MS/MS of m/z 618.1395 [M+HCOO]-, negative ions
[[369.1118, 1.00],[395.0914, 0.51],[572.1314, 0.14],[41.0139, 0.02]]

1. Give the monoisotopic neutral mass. 573.1406
2. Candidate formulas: C25H22F3N7O4S (+1.2 ppm), C36H17F2N5O (+2.1 ppm), C15H29F2N5O14S (+2.3 ppm), C20H37Cl2F3N3O2PS2 (+3.3 ppm), C34H27Cl2F2NO (-4.3 ppm); 345 CHNOPSFCl formulas within 5 ppm
3. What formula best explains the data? C25H22F3N7O4S
4. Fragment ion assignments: 572.1314 C25H21F3N7O4S-
5. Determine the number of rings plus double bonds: 17
6. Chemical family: Amines
7. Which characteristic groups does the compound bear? aniline nitrogen; sulfonamide; urea; benzene ring; pyrimidine; trifluoromethyl
8. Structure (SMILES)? CN(c1ccc(NC(=O)Nc2ccc(OC(F)(F)F)cc2)cc1)c1ccnc(Nc2cccc(S(N)(=O)=O)c2)n1
9. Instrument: Orbitrap ID-X
10. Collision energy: NCE 20
